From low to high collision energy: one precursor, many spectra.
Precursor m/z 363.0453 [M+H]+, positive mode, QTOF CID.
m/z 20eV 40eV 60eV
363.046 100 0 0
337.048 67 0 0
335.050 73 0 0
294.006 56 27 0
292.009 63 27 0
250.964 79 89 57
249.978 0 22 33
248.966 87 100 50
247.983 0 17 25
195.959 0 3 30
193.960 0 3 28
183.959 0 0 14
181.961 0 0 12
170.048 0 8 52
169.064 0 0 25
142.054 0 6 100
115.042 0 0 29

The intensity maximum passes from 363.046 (C15H16BrN4O2+) at low energy to 142.054 (C9H6N2+) at high energy.
1. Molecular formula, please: C15H15BrN4O2
2. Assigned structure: CC1C(=O)NCCN1C(=O)c1cn(-c2ccc(Br)cc2)cn1
3. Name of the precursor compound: 4-[1-(4-bromophenyl)-1H-imidazole-4-carbonyl]-3-methylpiperazin-2-one
